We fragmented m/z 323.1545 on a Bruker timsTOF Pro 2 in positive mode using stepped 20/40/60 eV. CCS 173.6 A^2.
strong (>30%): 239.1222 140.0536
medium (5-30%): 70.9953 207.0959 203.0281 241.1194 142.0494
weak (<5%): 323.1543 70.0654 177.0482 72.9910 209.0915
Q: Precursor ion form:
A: [M+H]+
Q: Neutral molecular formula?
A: C15H22N4O2S
Q: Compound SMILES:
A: C1C(OC)CN(Cc2csc(C(C)C)n2)C1c1nc(C)no1
